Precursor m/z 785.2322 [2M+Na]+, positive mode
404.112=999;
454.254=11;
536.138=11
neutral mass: 381.1212
formula: C21H19NO6
instrument: Bruker timsTOF Pro 2
collision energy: 40 eV
ccs: 270.2
